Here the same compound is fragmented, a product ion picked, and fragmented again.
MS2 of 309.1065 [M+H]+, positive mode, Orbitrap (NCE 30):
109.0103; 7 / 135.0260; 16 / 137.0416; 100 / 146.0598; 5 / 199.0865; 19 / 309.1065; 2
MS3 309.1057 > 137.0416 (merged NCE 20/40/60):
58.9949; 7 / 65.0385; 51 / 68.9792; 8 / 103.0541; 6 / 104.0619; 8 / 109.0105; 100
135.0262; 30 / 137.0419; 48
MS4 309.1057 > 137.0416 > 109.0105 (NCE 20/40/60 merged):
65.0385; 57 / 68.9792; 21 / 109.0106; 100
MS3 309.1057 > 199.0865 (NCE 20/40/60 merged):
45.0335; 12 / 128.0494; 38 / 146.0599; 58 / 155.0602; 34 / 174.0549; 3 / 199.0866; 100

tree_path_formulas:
C18H17N2OS+ -(C10H8N2O)-> C8H9S+ -(C2H4)-> C6H5S+
C18H17N2OS+ -(C6H6S)-> C12H11N2O+
Q: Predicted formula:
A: C18H16N2OS
Q: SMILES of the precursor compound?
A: O=C(NCCSc1ccccc1)c1ccc2ccccc2n1
